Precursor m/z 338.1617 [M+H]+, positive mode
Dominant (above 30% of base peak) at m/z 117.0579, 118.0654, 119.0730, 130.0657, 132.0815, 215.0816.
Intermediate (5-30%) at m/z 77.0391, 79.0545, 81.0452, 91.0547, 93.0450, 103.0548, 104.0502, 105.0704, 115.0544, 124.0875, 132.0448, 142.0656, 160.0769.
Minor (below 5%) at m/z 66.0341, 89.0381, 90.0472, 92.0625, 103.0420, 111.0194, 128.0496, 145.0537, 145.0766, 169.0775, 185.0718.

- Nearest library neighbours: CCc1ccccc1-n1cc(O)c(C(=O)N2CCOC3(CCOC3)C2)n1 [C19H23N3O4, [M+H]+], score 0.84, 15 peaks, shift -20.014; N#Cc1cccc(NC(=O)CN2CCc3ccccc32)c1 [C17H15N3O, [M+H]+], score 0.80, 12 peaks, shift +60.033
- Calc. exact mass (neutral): 337.1539
- Which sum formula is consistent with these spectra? C18H19N5O2
- Annotated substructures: amide; benzene ring; pyrazole
- Please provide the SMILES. c1(O)cn(-c2ccccc2CC)nc1C(=O)N(C)Cc1cnccn1
- Assigned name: 1-(2-ethylphenyl)-4-hydroxy-N-methyl-N-[(pyrazin-2-yl)methyl]-1H-pyrazole-3-carboxamide
- Instrument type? Bruker timsTOF Pro 2
- Which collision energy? 60 eV
- CCS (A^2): 177.4
